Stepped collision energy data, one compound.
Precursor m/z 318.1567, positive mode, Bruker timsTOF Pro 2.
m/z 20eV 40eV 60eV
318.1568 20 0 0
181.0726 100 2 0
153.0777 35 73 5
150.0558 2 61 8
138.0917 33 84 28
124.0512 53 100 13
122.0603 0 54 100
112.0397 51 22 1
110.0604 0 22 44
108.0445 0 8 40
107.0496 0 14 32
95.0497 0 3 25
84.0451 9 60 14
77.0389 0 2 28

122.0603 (C7H8NO+) becomes the base peak at high energy, while 181.0726 (C7H9N4O2+) holds that role at low energy.
ADDUCT	[M+H]+
FRAGMENTS	181.0726 C7H9N4O2+; 153.0777 C6H9N4O+; 150.0558 C8H8NO2+; 138.0917 C8H12NO+; 124.0512 C5H6N3O+; 122.0603 C7H8NO+; 112.0397 C5H6NO2+; 110.0604 C6H8NO+
FORMULA	C15H19N5O3
SMILES	CCOc1ccc(NC(=O)CNC(=O)CCn2cncn2)cc1
